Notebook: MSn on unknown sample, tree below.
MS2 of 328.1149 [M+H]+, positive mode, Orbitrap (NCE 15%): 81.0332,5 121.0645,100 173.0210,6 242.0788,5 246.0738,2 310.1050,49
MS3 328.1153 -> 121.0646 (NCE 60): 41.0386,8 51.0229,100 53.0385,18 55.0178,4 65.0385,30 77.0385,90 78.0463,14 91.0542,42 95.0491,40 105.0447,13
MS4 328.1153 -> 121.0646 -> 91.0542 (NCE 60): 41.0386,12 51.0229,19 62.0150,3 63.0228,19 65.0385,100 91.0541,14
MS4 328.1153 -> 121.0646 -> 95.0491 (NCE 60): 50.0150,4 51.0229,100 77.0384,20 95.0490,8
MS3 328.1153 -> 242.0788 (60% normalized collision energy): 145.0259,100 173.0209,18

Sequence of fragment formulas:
C16H17F3NO3+ -(C8H8F3NO2)-> C8H9O+ -(CH2O)-> C7H7+
C16H17F3NO3+ -(C8H8F3NO2)-> C8H9O+ -(C2H2)-> C6H7O+
C16H17F3NO3+ -(C4H6O2)-> C12H11F3NO+
Question: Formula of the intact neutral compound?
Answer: C16H16F3NO3
Question: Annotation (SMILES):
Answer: C(=O)(NCC(C)(O)Cc1ccco1)c1ccccc1C(F)(F)F
